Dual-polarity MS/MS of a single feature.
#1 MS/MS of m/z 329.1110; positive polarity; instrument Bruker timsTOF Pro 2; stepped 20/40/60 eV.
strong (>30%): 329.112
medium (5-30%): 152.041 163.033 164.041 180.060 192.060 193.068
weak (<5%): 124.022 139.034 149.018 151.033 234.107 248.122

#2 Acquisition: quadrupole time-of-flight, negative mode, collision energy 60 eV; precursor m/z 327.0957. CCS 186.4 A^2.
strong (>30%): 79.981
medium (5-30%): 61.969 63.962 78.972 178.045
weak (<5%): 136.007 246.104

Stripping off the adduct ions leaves 328.1037 from 329.1110 as [M+H]+; 328.1030 from 327.0957 as [M-H]-.
FORMULA	C13H20N4O2S2
FRAGMENTS	from the [M-H]- precursor, 178.045 C8H8N3S-; 79.981 H2NO2S-; 78.972 HNO2S-; 63.962 O2S-; 61.969 NOS-
SMILES	Cc1nc(NCC(C)(C)CS(N)(=O)=O)c2c(C)csc2n1
NAME	3-({2,5-dimethylthieno[2,3-d]pyrimidin-4-yl}amino)-2,2-dimethylpropane-1-sulfonamide
